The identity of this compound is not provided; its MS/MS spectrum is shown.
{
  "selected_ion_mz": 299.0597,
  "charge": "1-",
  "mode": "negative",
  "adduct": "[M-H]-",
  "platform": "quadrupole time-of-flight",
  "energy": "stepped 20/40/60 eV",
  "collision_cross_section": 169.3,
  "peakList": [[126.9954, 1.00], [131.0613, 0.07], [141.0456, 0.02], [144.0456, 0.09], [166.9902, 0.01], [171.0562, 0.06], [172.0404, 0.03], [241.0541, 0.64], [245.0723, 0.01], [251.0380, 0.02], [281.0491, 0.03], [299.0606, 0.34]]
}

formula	C16H13ClN2O2
smiles	c1cccc(NC(=O)COc2cccc(Cl)c2)c1CC#N
name	2-(3-chlorophenoxy)-N-[2-(cyanomethyl)phenyl]acetamide
